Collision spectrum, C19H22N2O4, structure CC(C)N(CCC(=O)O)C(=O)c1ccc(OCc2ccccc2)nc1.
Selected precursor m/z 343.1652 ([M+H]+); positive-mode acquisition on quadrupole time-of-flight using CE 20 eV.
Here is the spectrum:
MAJOR: m/z 91.0544 [C7H7+] 222.1494
MODERATE: m/z 186.0920 [C12H12NO+] 343.1656 [C19H23N2O4+]
MINOR: m/z 116.0347 [C4H6NO3+] 235.1078 [C12H15N2O3+]
